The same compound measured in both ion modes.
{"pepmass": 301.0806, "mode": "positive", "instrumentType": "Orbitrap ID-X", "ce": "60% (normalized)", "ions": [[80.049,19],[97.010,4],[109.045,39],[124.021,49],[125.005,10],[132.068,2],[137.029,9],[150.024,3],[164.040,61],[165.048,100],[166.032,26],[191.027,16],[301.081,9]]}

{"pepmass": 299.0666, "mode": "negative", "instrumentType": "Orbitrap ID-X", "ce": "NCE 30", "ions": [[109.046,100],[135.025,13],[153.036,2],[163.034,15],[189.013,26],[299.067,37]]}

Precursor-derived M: 300.0733 from 301.0806 as [M+H]+; 300.0739 from 299.0666 as [M-H]-.
Question: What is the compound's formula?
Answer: C16H13FN2OS
Question: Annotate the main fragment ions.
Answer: from the [M-H]- precursor, 189.013 C9H5N2OS-; 163.034 C8H7N2S-; 135.025 C8H4FO-; 109.046 C7H6F-
Question: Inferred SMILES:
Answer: c12cc(NC(=O)Cc3ccc(F)cc3)ccc1nc(C)s2
